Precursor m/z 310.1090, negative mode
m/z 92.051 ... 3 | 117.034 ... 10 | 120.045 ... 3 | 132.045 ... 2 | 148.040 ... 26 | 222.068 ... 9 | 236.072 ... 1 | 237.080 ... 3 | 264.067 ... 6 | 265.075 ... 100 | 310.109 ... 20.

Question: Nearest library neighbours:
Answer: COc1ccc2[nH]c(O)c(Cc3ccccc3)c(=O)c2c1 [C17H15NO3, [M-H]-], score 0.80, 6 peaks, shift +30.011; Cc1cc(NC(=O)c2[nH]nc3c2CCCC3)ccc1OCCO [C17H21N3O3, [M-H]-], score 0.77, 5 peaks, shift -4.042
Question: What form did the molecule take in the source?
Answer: [M-H]-
Question: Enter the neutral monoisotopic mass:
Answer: 311.1158
Question: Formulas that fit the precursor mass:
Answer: C18H17NO4 (+1.7 ppm), C10H18F5NO4 (+2.2 ppm), C11H19F6NS (+6.5 ppm), C16H16F3NO2 (+9.5 ppm); 43 CHNOPSFCl formulas within 10 ppm
Question: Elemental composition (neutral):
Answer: C18H17NO4
Question: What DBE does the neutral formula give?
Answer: 11
Question: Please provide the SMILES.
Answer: Cc1cc(NC(=O)c2coc3ccccc23)ccc1OCCO
Question: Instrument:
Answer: Bruker timsTOF Pro 2
Question: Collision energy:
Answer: stepped 20/40/60 eV
Question: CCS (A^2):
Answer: 180.3
